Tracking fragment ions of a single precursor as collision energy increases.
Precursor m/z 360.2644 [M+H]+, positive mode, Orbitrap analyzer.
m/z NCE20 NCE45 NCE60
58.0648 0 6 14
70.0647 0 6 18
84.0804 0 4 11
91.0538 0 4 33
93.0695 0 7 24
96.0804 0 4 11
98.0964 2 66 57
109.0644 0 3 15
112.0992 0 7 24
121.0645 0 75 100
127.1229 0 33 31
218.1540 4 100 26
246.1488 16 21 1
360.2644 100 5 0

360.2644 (C21H34N3O2+) rules the low-energy spectrum, and 121.0645 (C8H9O+) rules the high-energy one.
Label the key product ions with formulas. 246.1488 C15H20NO2+; 218.1540 C14H20NO+; 127.1229 C7H15N2+; 121.0645 C8H9O+; 112.0992 C6H12N2+; 109.0644 C7H9O+; 98.0964 C6H12N+; 96.0804 C6H10N+
Neutral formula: C21H33N3O2
Enter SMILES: c1(C)ccccc1OCC(=O)N1CCC(CN2CCN(C)CC2C)CC1
